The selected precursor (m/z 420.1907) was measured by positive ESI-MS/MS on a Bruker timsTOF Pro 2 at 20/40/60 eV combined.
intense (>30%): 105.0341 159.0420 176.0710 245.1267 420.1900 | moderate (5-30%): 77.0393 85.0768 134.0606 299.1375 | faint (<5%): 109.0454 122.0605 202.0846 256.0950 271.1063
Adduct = [M+H]+
Formula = C22H24F3N3O2
Smiles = O=C(NCCC(=O)N1CCN(Cc2cccc(C(F)(F)F)c2)CC1)c1ccccc1
